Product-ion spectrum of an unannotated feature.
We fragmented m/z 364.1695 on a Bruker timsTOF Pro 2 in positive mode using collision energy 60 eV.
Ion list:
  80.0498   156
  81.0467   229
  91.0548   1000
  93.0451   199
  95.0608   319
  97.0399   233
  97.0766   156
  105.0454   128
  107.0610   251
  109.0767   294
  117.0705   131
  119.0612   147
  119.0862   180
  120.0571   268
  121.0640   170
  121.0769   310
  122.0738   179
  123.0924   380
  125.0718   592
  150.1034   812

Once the [M+H]+ adduct is accounted for, M = 364.1695 - 1.0073 = 363.1622 Da.
Accurate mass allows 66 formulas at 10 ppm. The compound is C18H25N3O3S (+1.5 ppm, 8 rings plus double bonds).
Here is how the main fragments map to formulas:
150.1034 C8H12N3+, loss of C10H14O3S
125.0718 C6H9N2O+, loss of C12H17NO2S
123.0924 C7H11N2+, loss of C11H15NO3S
121.0769 C7H9N2+, loss of C11H17NO3S
109.0767 C6H9N2+, loss of C12H17NO3S
95.0608 C5H7N2+, loss of C13H19NO3S
91.0548 C7H7+, loss of C11H19N3O3S; benzyl/tropylium
Annotated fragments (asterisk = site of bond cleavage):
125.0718 *OC(*)c1cnn(CC)c1
123.0924 *CC(*)c1cnn(CC)c1
121.0769 *CC(*)c1cnn(CC)c1
109.0767 *C(*)c1cnn(CC)c1
So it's CCn1cc(C2CN(S(=O)(=O)c3cccc(C(C)C)c3)CCO2)cn1, which fits C18H25N3O3S.
